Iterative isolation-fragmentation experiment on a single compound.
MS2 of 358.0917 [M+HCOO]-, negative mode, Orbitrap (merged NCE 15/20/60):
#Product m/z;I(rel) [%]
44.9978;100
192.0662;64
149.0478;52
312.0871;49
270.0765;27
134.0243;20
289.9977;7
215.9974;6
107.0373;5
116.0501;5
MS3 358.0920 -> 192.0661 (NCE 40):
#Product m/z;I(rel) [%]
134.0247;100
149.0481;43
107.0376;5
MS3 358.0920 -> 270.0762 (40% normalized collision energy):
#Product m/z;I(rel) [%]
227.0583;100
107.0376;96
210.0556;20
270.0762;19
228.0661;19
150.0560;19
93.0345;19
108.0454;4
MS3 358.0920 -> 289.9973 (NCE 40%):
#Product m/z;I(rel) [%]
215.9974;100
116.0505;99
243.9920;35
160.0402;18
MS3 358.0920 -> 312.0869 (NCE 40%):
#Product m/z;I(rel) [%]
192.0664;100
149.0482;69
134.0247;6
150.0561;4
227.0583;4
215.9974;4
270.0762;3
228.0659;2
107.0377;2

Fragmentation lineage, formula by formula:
C18H16NO7- -(C8H6O4)-> C10H10NO3-
C18H16NO7- -(C3H4O3)-> C15H12NO4-
C18H16NO7- -(CH2O2)-> C17H14NO5-
1. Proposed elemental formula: C17H15NO5
2. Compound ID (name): Parcetasal
3. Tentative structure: CC(=O)Nc1ccc(OC2(C)OC(=O)c3ccccc3O2)cc1
